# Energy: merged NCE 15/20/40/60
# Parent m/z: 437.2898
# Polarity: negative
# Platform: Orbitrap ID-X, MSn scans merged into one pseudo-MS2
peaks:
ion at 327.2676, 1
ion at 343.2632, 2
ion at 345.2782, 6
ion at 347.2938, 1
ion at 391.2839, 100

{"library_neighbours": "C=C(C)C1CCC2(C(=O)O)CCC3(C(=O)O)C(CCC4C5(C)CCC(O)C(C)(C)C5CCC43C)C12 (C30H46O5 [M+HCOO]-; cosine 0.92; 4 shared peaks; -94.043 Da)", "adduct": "[M+HCOO]-", "candidate_formulas": "C18H41N4O3P (-0.1 ppm), C25H41FS (+0.8 ppm), C24H40O4 (-2.7 ppm), C22H39F3O2 (+3.5 ppm), C17H40N6O2S (-4.5 ppm); 9 CHNOPSFCl formulas within 5 ppm", "formula": "C24H40O4", "neutral_losses": "CH2O2 (formic acid from the adduct) to 391.2839", "class": "Bile acids, alcohols and derivatives", "np_class": "Terpenoids; Steroids", "smiles": "CC(CCC(=O)O)C1CCC2C3CCC4CC(O)CCC4(C)C3CC(O)C12C", "name": "Deoxycholic acid", "main_genus": "Homo"}
